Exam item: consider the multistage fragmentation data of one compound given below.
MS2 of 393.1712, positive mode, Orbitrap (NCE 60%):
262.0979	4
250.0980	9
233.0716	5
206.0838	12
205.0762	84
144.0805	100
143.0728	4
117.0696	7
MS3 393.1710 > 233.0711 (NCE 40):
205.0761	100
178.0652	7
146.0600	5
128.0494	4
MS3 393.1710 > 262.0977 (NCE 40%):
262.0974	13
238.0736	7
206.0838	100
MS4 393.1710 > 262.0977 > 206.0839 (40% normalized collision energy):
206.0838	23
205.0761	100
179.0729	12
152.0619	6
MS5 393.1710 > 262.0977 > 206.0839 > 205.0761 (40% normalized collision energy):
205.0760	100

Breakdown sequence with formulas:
C25H21N4O+ -(C10H12N2)-> C15H9N2O+
C25H21N4O+ -(C9H9N)-> C16H12N3O+ -(C2H2NO)-> C14H10N2+ -(H)-> C14H9N2+
- Which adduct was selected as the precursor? [M+H]+
- Empirical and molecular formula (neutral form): C25H20N4O
- Compound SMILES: O=C(NCCc1c[nH]c2ccccc12)c1cc(-c2cccnc2)nc2ccccc12
